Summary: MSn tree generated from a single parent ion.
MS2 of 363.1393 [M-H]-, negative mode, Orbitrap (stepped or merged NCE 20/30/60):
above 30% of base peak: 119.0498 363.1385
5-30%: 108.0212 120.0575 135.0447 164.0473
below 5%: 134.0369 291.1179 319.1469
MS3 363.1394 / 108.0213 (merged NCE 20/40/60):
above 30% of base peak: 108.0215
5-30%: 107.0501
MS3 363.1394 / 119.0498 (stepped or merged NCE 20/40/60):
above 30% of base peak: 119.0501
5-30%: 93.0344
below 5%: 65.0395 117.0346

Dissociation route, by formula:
C23H20FO3-, minus C15H13FO2 gives C8H7O-
Identify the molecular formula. C23H21FO3. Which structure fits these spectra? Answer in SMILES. Cc1ccc(-c2ccc(F)cc2COc2ccc(CCC(=O)O)cc2)cc1.
